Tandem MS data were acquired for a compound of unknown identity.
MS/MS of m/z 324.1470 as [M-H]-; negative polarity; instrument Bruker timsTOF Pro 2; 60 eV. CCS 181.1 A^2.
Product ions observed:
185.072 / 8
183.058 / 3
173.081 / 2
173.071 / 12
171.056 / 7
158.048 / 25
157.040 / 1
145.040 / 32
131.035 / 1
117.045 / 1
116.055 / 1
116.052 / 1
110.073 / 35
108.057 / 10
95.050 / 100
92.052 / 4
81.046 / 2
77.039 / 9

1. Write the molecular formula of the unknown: C17H19N5O2
2. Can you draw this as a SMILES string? C#CCNC(=O)c1ccccc1NCC(=O)Nc1cc(C)nn1C
